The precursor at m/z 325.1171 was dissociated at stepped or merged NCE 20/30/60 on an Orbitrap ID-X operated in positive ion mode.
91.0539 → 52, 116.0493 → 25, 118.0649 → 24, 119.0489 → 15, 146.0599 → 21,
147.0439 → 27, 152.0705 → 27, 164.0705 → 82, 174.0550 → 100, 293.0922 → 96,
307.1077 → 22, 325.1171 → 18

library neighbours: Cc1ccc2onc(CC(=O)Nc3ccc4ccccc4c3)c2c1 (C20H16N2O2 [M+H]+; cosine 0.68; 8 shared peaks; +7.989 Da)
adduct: [M+H]+
formula: C18H16N2O4
fragments: 293.0922 C17H13N2O3+; 174.0550 C10H8NO2+; 164.0705 C9H10NO2+; 152.0705 C8H10NO2+; 147.0439 C9H7O2+; 118.0649 C8H8N+; 116.0493 C8H6N+; 91.0539 C7H7+
groups: ester; amide; methoxy; benzene ring
smiles: COC(=O)c1cccc(NC(=O)Cc2noc3ccc(C)cc23)c1
